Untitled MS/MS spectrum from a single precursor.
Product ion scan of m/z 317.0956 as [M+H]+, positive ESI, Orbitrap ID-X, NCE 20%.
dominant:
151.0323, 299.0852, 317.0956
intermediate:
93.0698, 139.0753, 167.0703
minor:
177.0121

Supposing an [M+H]+ ion, M works out to 317.0956 - 1.0073 = 316.0883 Da.
For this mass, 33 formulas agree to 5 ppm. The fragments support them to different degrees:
C16H16N2O3S +0.5 ppm, 100%
C15H18ClFO4 +1.8 ppm, 100%
C13H17FN2O4S -3.1 ppm, 100%
C10H17N6O2PS +3.8 ppm, 100%
Explained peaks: C16H16N2O3S ties C15H18ClFO4. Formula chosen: C16H16N2O3S (+0.5 ppm, RDBE 10).
My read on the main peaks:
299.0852 C16H15N2O2S+, loss of water (H2O)
177.0121 C8H5N2OS+, loss of C8H12O2
167.0703 C9H11O3+, loss of C7H6N2S
151.0323 C7H7N2S+, loss of C9H10O3
139.0753 C8H11O2+, loss of C8H6N2OS
93.0698 C7H9+, loss of C9H8N2O3S
Bond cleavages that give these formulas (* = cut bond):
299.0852 *C(=O)C1CC=C(C)CC1C(=O)Nc1nc2ccccc2s1
177.0121 *C(=O)Nc1nc2ccccc2s1
167.0703 *C(=O)C1CC(C)=CCC1C(=O)O
151.0323 *Nc1nc2ccccc2s1
Structure: CC1=CCC(C(=O)O)C(C(=O)Nc2nc3ccccc3s2)C1 (C16H16N2O3S).
